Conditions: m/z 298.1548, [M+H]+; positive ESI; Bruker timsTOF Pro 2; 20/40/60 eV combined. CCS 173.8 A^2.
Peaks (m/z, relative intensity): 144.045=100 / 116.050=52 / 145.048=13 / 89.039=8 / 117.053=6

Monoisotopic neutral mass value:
297.1477
Possible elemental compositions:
C17H19N3O2 (-0.7 ppm), C14H23ClF3N (+1.4 ppm), C15H18F3N3 (+7.5 ppm); 22 CHNOPSFCl formulas within 10 ppm
Deduce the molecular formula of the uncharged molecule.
C17H19N3O2
Identify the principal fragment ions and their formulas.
144.045 C9H6NO+, 116.050 C8H6N+
Index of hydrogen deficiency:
10
Which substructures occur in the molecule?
amide; lactam; benzene ring; indole
Translate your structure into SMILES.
O=C1CCC(NC(=O)c2ccc3cc[nH]c3c2)C2(CCC2)N1
